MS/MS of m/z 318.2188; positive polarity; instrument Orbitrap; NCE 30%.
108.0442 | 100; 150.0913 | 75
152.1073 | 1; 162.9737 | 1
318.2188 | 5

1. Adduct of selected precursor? [M+H]+
2. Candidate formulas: C15H28FN3O3 (+0.2 ppm), C16H32NO3P (-1.4 ppm), C11H27N9S (+1.6 ppm), C17H32ClNO2 (-2.0 ppm), C18H27N3O2 (+3.8 ppm)
3. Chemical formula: C18H27N3O2
4. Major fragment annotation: 150.0913 C9H12NO+, 108.0442 C6H6NO+
5. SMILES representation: CCCOc1ccc(CN2CCC(NC(=O)C3CCC3)C2)cn1
6. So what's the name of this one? N-{1-[(6-PROPOXYPYRIDIN-3-YL)METHYL]PYRROLIDIN-3-YL}CYCLOBUTANECARBOXAMIDE
